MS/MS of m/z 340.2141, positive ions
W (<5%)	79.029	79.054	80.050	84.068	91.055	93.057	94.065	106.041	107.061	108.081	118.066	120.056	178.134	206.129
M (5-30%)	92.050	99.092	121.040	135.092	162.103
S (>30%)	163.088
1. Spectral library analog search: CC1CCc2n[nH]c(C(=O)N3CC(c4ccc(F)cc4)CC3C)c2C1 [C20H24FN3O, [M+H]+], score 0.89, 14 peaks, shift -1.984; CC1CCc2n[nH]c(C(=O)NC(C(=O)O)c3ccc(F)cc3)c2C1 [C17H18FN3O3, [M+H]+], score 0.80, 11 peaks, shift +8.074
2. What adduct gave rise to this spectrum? [M+H]+
3. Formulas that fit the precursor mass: C19H25N5O (+2.7 ppm), C15H33NO5S (-3.3 ppm), C13H27F2N5O3 (-4.0 ppm), C19H33NS2 (+4.1 ppm), C15H31ClFN3O2 (-6.1 ppm); 21 CHNOPSFCl formulas within 10 ppm
4. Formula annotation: C19H25N5O
5. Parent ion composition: C19H26N5O+
6. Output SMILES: CC1CCc2n[nH]c(C(=O)N3CCN(Cc4ccccn4)CC3)c2C1
7. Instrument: Bruker timsTOF Pro 2
8. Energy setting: 60 eV
9. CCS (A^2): 190.3
